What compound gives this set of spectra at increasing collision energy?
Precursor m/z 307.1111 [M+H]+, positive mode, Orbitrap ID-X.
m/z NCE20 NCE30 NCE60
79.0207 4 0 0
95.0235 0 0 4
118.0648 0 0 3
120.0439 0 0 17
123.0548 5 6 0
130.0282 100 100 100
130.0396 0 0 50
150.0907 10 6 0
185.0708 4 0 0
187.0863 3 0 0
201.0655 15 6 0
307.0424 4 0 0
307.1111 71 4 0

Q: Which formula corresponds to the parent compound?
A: C15H18N2O3S
Q: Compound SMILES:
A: CC(C)CS(=O)(=O)C1CN(C(=O)c2ccc(C#N)cc2)C1
